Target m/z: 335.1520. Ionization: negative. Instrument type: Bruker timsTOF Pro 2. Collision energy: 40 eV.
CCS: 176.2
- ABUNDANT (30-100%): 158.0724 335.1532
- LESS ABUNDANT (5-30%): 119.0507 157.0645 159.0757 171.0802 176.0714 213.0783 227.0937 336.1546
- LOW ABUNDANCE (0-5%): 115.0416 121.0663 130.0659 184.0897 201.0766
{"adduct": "[M-H]-", "precursor_ion": "C19H19N4O2-", "formula": "C19H20N4O2", "smiles": "Cc1nnc(-c2ccc(C(=O)NCCCc3ccc(O)cc3)cc2)[nH]1", "name": "N-[3-(4-hydroxyphenyl)propyl]-4-(5-methyl-4H-1,2,4-triazol-3-yl)benzamide"}
